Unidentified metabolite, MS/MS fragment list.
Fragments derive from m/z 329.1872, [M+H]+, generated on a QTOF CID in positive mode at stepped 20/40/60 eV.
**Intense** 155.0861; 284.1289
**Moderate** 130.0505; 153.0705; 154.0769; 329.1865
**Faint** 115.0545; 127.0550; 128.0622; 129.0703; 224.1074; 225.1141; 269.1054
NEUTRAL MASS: 328.1787
PRECURSOR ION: C19H25N2O3+
FRAGMENTS: 284.1289 C17H18NO3+, 155.0861 C12H11+, 153.0705 C12H9+
NEUTRAL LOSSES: C2H7N (dimethylamine or ethylamine) to 284.1289
FORMULA: C19H24N2O3
RDBE: 9
GROUPS: carboxylic acid; amide; tertiary amine; benzene ring
SMILES: CC(C(=O)N(CCN(C)C)CC(=O)O)c1ccc2ccccc2c1
